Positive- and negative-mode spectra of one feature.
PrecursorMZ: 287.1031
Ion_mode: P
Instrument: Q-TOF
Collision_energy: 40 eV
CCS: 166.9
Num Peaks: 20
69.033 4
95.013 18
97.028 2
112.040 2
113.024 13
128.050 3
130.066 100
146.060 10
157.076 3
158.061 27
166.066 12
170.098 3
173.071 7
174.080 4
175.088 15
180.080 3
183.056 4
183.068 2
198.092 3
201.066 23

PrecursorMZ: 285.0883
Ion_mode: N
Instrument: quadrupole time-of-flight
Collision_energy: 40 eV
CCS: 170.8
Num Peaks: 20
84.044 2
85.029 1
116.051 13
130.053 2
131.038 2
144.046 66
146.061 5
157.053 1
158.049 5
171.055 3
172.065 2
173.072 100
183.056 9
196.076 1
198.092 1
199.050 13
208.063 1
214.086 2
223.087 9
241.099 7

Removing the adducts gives 286.0958 from 287.1031 as [M+H]+, 286.0956 from 285.0883 as [M-H]-.
Predicted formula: C15H14N2O4
Peak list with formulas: from the [M-H]- precursor, 199.050 C11H7N2O2-; 183.056 C11H7N2O-; 173.072 C10H9N2O-; 144.046 C9H6NO-; 116.051 C8H6N-
Give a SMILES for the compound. O=C(O)C1(C(=O)NCc2cc(=O)[nH]c3ccccc23)CC1
Which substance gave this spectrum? 1-{[(2-oxo-1,2-dihydroquinolin-4-yl)methyl]carbamoyl}cyclopropane-1-carboxylic acid
